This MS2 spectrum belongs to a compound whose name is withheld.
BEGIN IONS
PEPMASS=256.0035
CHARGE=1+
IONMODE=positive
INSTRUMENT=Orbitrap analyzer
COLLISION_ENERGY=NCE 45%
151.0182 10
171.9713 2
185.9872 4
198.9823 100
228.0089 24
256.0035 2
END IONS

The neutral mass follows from [M+H]+ as 256.0035 - 1.0073 = 254.9962 Da.
13 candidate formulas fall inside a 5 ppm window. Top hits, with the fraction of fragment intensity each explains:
C9H7ClN3O2P -0.9 ppm, 100%
C8H3ClFN5O2 +1.2 ppm, 100%
C10H7Cl2N3O -1.5 ppm, 100%
Tie-break: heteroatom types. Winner C10H7Cl2N3O (-1.5 ppm, RDBE 8); runner-up C9H7ClN3O2P needs more element kinds.
Given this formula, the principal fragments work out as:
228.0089 C9H8Cl2N3+, loss of carbon monoxide (CO)
198.9823 C8H5Cl2N2+, loss of C2H3NO
185.9872 C8H6Cl2N+, loss of C2H2N2O
151.0182 C8H6ClN+, loss of C2H2ClN2O
Suggested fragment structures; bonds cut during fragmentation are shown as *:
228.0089 *CN1Cc2c(ccc(Cl)c2Cl)NC1=N*
So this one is anagrelide, C10H7Cl2N3O, with SMILES c1cc(Cl)c(Cl)c2c1NC1=NC(=O)CN1C2.
